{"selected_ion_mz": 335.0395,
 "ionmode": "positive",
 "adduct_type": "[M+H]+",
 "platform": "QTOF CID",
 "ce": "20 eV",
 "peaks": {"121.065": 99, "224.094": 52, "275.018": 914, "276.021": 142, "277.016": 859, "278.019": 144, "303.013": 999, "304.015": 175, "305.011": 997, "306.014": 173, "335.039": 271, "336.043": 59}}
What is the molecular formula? C15H15BrN2O2. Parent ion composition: C15H16BrN2O2+. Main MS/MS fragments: 303.013 C14H12BrN2O+, 275.018 C13H12BrN2+, 224.094 C14H12N2O+, 121.065 C8H9O+. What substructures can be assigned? amide, methoxy, benzene ring, pyridine, aryl bromide. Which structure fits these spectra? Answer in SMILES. COC(C(=O)Nc1ncc(C)cc1Br)c1ccccc1.
